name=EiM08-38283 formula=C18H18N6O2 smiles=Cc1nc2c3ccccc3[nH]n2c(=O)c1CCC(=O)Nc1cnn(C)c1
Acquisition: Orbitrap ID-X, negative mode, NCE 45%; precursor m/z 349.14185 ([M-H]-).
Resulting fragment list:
349.13983 35
252.07617 30
211.07352 97
210.06576 24
198.06578 100
184.08670 16
138.06625 12
41.00272 46
